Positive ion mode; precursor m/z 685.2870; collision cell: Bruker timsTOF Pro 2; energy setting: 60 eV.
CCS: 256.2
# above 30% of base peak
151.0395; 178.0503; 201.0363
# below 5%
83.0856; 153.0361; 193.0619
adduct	[2M+H]+
formula	C16H20F2N2O4
fragments	201.0363 C9H7F2O3+, 178.0503 C9H8NO3+
smiles	O=C(NCc1cc2c(cc1OC(F)F)OCO2)NC1CCCCC1
name	1-cyclohexyl-3-{[6-(difluoromethoxy)-1,3-dioxaindan-5-yl]methyl}urea
